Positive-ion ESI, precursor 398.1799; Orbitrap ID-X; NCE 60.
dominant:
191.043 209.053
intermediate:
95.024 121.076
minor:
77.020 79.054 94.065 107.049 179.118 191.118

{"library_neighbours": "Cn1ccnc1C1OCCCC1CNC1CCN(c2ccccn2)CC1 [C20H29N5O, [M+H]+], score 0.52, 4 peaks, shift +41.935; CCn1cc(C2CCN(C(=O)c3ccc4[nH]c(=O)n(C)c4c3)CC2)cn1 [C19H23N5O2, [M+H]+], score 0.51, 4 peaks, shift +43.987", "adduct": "[M+H]+", "neutral_mass": "397.1726", "candidate_formulas": "C9H24F4N9O2P (-0.1 ppm), C18H22F3N5O2 (+0.2 ppm), C13H28FN7O2S2 (-0.9 ppm), C23H25ClFN3 (+1.3 ppm), C16H27F3N3O3P (-4.0 ppm); 43 CHNOPSFCl formulas within 5 ppm", "formula": "C18H22F3N5O2", "precursor_ion": "C18H23F3N5O2+", "smiles": "CC(C)c1nnc(C23CCC2CCN3C(=O)c2ccn(CCC(F)(F)F)n2)o1"}
